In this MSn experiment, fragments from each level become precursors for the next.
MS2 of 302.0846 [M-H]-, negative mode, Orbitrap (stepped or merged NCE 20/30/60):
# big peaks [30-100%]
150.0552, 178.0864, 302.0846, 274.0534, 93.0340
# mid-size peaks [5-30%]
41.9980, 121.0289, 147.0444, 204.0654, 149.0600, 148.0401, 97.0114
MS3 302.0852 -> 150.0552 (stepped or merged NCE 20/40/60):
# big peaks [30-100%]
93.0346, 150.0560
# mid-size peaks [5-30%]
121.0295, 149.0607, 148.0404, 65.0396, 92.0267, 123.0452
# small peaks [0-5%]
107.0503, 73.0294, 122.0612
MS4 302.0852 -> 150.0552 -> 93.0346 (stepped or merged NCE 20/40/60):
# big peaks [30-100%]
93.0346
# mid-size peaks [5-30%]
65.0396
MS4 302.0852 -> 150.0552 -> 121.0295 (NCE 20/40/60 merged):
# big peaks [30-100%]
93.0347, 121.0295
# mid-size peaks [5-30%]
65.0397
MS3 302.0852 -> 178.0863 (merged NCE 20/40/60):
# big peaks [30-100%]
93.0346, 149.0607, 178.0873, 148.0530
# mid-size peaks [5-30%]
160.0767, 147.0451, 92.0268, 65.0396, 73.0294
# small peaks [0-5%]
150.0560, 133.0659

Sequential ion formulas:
C16H16NO3S- -(C8H8OS)-> C8H8NO2- -(C2H3NO)-> C6H5O-
C16H16NO3S- -(C8H8OS)-> C8H8NO2- -(CH3N)-> C7H5O2-
C16H16NO3S- -(C6H4OS)-> C10H12NO2-
Which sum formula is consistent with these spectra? C16H17NO3S. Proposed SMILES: O=C(Cc1cccs1)NCC1(O)CCOc2ccccc21.
